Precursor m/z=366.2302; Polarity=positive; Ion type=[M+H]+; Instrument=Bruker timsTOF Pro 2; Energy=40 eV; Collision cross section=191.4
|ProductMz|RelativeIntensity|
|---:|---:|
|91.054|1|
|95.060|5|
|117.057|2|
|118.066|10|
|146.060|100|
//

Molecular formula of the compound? C21H27N5O. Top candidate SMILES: Cn1ccnc1CN(C(=O)c1ccc2c(c1)CCN2)C1CC12CCNCC2.
